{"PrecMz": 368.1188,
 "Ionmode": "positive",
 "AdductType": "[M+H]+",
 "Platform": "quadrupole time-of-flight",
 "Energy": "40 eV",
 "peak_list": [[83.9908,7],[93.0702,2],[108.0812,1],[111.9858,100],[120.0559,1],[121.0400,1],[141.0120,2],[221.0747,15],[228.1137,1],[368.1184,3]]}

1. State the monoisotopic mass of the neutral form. 367.1103
2. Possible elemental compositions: C10H21F3N3O6P (-1.3 ppm), C18H17N5O2S (+3.3 ppm), C9H21Cl2F2N7O2 (+3.6 ppm), C12H22ClN5O4S (+9.3 ppm), C18H14FN5O3 (+9.4 ppm); 108 CHNOPSFCl formulas within 10 ppm
3. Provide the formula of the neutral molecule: C18H17N5O2S
4. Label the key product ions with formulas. 221.0747 C11H13N2OS+, 111.9858 C4H2NOS+, 83.9908 C3H2NS+
5. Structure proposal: O=C(c1ccsn1)N1CC2CCCC2(c2nc(-c3cccnc3)no2)C1
